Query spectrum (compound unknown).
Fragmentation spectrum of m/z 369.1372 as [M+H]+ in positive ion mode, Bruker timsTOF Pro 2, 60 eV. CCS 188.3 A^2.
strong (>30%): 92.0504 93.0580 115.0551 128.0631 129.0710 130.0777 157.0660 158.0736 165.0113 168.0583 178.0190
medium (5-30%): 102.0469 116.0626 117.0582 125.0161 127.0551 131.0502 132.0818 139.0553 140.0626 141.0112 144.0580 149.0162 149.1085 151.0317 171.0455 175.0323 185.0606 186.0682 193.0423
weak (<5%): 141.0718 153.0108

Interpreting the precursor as [M+H]+ gives M = 369.1372 - 1.0073, i.e. 368.1299 Da.
Accurate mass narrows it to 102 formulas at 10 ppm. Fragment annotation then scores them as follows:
C14H21ClN8S +0.2 ppm, 96%
C17H22FN2O4P -0.5 ppm, 96%
C16H18F2N4O4 +0.8 ppm, 96%
C21H21ClN2O2 +2.1 ppm, 96%
C20H21N2O3P +2.6 ppm, 96%
Fragment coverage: C21H21ClN2O2 equals C14H21ClN8S. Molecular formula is C21H21ClN2O2 (+2.1 ppm, RDBE 12).
Explained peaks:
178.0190 C10H7ClO+, loss of C11H15N2O
165.0113 C9H6ClO+, loss of C12H16N2O
157.0660 C11H9O+, loss of C10H13ClN2O
129.0710 C10H9+, loss of C11H13ClN2O2
92.0504 C6H6N+, loss of C15H16ClNO2
Fragment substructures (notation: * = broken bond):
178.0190 *CC1(*)CCOc2ccc(Cl)cc21
165.0113 *C1(*)CCOc2ccc(Cl)cc21
157.0660 *c1ccc2c(c1)C1(CCO2)CC1*
92.0504 *Cc1ccccn1
Formula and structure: C21H21ClN2O2; C1C(C(=O)N(Cc2ccccn2)C2CC2)C12CCOc1ccc(Cl)cc12
